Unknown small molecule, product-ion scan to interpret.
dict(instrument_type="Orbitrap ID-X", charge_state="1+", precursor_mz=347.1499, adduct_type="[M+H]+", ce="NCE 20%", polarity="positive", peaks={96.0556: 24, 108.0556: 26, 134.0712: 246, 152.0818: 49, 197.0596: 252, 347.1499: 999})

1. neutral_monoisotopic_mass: 346.1430
2. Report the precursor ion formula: C20H19N4O2+
3. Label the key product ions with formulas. 197.0596 C13H9O2+, 134.0712 C7H8N3+
4. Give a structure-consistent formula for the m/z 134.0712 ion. C7H8N3+
5. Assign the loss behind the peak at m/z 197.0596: C7H10N4
6. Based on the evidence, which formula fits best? C20H18N4O2
7. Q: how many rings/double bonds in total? 14
8. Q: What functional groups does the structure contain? amide, benzene ring, pyrimidine
9. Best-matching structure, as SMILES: O=C(c1ccc(Oc2ccccc2)cc1)N1CC(Nc2ncccn2)C1
